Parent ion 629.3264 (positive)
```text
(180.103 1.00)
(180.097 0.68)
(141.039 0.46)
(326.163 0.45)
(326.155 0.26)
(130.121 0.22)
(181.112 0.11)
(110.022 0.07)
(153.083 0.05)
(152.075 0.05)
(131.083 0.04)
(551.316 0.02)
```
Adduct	[2M+Na]+
Formula	C15H21N5O2
Groups	ester, methoxy, secondary amine, benzene ring
Smiles	COC(=O)C(NCc1nnnn1-c1ccccc1)C(C)(C)C
Instrument	Bruker timsTOF Pro 2
Collision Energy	60 eV
Ccs	245.9
